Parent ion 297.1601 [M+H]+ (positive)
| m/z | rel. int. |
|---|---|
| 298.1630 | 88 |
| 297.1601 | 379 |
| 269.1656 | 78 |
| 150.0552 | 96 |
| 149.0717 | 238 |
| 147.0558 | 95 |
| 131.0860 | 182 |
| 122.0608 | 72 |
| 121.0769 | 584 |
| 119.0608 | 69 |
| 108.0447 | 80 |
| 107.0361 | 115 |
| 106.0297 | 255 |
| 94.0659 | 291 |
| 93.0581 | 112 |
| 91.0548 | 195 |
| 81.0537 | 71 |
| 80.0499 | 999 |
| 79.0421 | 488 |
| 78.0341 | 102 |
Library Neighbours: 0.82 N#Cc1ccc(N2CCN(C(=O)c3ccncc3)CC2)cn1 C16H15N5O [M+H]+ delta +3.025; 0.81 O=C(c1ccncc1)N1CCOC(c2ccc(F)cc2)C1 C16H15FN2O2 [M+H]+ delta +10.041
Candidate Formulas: C9H22FN6O2P (+0.8 ppm), C18H20N2O2 (+1.2 ppm), C12H26Cl2N4 (-2.1 ppm), C8H18F2N8O2 (+2.5 ppm); 24 CHNOPSFCl formulas within 10 ppm
Formula: C18H20N2O2
Fragments: 121.0769 C7H9N2+; 106.0297 C6H4NO+; 94.0659 C6H8N+; 80.0499 C5H6N+; 79.0421 C5H5N+
Diagnostic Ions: 91.0548 = benzyl/tropylium
Rdbe: 10
Smiles: O=C(c1ccncc1)N1CCOC(CCc2ccccc2)C1
Instrument: Bruker timsTOF Pro 2
Collision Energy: 40 eV
Ccs: 170.7
